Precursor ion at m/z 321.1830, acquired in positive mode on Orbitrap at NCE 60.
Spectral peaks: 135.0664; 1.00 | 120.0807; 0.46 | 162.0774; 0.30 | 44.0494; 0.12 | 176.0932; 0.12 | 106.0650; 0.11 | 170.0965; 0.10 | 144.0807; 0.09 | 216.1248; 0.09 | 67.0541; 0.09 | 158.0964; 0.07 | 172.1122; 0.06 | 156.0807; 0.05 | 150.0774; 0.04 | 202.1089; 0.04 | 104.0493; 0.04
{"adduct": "[M+H]+", "neutral_mass": "320.1749", "precursor_ion": "C18H21N6+", "fragments": "176.0932 C8H10N5+; 170.0965 C12H12N+; 162.0774 C7H8N5+; 144.0807 C10H10N+; 135.0664 C6H7N4+; 120.0807 C8H10N+; 106.0650 C7H8N+; 44.0494 C2H6N+", "formula": "C18H20N6", "rdbe": "12", "groups": "aniline nitrogen; benzene ring; pyrrolidine; pyrazole; pyrimidine", "smiles": "Cn1ncc2c(N3CC4CN(c5ccccc5)CC4C3)ncnc21"}
